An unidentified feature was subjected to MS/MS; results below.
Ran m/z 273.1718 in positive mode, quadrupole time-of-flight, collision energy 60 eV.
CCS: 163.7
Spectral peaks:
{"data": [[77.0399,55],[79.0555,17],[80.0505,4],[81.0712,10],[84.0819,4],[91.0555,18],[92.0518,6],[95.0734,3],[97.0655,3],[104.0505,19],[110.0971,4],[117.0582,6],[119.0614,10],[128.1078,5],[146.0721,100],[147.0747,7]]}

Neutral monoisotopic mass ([M+H]+): 273.1718 - 1.0073 = 272.1645 Da
Mass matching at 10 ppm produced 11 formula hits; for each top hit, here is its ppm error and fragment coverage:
C12H21FN4O2 -1.2 ppm, 50%
C15H20N4O +3.0 ppm, 95%
C13H25N2O2P -3.1 ppm, 47%
C8H17FN10 +8.7 ppm, 55%
C12H24N4OS -9.4 ppm, 45%
Discriminating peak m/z 128.1078: C15H20N4O explains as C7H14NO+; C8H17FN10 has no candidate.
Most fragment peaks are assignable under C15H20N4O, so it is kept (+3.0 ppm, RDBE 8).
The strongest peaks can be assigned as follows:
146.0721 C8H8N3+, loss of C7H13NO
128.1078 C7H14NO+, loss of C8H7N3
81.0712 C6H9+, loss of C9H12N4O
79.0555 C6H7+, loss of C9H14N4O
77.0399 C6H5+, loss of C9H16N4O; phenyl
Cleaved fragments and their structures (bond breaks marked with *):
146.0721 *c1nncn1-c1ccccc1
128.1078 *CNCC1CCCCO1
79.0555 *c1ccccc1
77.0399 *c1ccccc1
These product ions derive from c1ccc(-n2cnnc2CNCC2CCCCO2)cc1, molecular formula C15H20N4O.
